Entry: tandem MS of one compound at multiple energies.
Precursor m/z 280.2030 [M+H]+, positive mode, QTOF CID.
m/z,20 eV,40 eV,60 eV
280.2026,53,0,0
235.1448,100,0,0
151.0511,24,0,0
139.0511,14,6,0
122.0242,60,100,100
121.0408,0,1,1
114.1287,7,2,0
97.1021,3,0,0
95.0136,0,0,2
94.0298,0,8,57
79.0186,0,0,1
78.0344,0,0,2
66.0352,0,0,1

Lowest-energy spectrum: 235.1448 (C13H19N2O2+) on top. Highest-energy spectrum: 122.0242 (C6H4NO2+) on top.
FRAGMENTS: 235.1448 C13H19N2O2+, 151.0511 C7H7N2O2+, 139.0511 C6H7N2O2+, 122.0242 C6H4NO2+, 94.0298 C5H4NO+
FORMULA: C15H25N3O2
SMILES: CCC(CC)C(CNC(=O)c1ccc(O)nc1)N(C)C
